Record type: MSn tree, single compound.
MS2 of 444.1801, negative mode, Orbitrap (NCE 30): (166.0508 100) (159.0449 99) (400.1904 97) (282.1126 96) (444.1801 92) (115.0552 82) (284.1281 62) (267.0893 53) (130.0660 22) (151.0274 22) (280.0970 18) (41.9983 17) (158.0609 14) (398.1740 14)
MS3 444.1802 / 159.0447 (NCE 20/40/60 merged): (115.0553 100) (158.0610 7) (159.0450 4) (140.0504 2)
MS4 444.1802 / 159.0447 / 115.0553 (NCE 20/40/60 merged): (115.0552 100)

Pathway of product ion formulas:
C27H26NO5-, minus C17H19NO3 gives C10H7O2-, minus CO2 gives C9H7-
Q: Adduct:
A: [M-H]-
Q: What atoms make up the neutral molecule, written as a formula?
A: C27H27NO5
Q: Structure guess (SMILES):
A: COc1ccc(C(=O)NC2(C(=O)O)Cc3ccccc3C2)cc1OCCc1cccc(C)c1
